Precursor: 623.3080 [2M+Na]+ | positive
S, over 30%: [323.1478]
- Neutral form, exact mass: 300.1586
- Which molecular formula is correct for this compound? C16H20N4O2
- Instrument: Bruker timsTOF Pro 2
- Energy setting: 40 eV
- Collision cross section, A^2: 247.1
